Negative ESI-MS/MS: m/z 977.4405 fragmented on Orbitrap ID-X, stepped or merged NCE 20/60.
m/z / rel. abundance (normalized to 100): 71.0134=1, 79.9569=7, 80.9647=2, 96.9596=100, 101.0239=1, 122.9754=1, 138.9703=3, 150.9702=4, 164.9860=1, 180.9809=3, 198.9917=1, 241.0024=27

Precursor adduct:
[M-H]-
Which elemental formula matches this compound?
C46H74O20S
Compound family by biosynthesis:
Terpenoids / Triterpenoids
Library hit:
Bacopaside I
Elucidated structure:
CC(C)=CC1COC23CC4(CO2)C(CCC2C5(C)CCC(OC6OCC(O)C(OC7OC(COS(=O)(=O)O)C(O)C(O)C7O)C6OC6OC(CO)C(O)C6O)C(C)(C)C5CCC24C)C3C1(C)O
Genus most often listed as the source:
Bacopa
